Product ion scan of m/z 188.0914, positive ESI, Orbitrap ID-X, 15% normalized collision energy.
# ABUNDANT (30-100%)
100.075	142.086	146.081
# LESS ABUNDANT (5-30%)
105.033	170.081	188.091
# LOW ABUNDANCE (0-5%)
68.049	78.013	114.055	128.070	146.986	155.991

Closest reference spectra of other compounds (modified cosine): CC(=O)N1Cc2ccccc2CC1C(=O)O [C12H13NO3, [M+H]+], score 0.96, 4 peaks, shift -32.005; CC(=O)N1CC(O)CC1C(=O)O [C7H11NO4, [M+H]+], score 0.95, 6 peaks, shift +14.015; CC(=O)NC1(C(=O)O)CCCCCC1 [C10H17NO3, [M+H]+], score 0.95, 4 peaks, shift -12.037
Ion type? [M+H]+
Possible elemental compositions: C8H13NO4 (-1.8 ppm)
Determine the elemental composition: C8H13NO4
Formula, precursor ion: C8H14NO4+
Product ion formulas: 170.081 C8H12NO3+, 146.081 C6H12NO3+, 142.086 C7H12NO2+, 100.075 C5H10NO+, 68.049 C4H6N+
Tentative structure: COC1CC(C(=O)O)N(C(C)=O)C1
